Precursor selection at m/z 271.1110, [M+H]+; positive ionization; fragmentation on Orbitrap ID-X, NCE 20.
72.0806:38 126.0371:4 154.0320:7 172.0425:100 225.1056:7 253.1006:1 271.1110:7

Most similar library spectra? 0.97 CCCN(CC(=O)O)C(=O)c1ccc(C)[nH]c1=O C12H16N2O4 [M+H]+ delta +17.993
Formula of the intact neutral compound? C12H18N2O3S
Product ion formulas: 225.1056 C11H17N2OS+; 154.0320 C7H8NOS+; 126.0371 C6H8NS+; 72.0806 C4H10N+
Give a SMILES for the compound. CCCN(CC(=O)O)C(=O)c1ncsc1C(C)C
